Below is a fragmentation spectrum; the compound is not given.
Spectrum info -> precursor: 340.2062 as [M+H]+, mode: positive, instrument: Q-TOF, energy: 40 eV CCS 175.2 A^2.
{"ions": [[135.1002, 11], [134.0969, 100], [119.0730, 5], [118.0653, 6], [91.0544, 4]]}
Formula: C17H29N3O2S. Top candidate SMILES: CN(C)c1ccccc1CN1CCCCC1CCNS(C)(=O)=O.
